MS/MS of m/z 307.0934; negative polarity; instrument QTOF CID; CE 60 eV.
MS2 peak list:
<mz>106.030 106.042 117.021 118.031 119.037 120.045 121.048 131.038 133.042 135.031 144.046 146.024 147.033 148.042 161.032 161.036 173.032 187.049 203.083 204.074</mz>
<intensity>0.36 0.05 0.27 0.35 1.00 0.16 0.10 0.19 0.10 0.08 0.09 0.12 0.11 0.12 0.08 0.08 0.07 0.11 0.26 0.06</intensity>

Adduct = [M-H]-
Neutral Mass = 308.1008
Formula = C14H16N2O6
Groups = carboxylic acid; amide; lactam; methoxy; benzene ring
Smiles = COCCN(CC(=O)O)C(=O)c1ccc2c(c1)NC(=O)CO2
Name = 2-[N-(2-methoxyethyl)-1-(3-oxo-3,4-dihydro-2H-1,4-benzoxazin-6-yl)formamido]acetic acid
